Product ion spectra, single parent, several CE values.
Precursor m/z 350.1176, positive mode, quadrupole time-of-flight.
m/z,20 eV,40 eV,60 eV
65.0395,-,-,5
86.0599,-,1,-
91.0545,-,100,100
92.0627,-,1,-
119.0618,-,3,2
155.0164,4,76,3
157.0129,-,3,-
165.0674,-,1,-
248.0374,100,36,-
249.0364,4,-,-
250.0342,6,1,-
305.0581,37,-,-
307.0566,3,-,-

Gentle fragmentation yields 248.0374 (C12H10NO3S+) as the main ion, while stronger fragmentation makes 91.0545 (C7H7+) the main ion.
1. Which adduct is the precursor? [M+H]+
2. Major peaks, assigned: 305.0581 C14H13N2O4S+; 248.0374 C12H10NO3S+; 155.0164 C7H7O2S+; 91.0545 C7H7+
3. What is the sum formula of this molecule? C16H19N3O4S
4. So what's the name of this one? N-ethyl-2-{[1-(4-methylbenzenesulfonyl)-1H-pyrrol-3-yl]formamido}acetamide
5. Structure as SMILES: c1cc(S(=O)(=O)n2ccc(C(=O)NCC(=O)NCC)c2)ccc1C
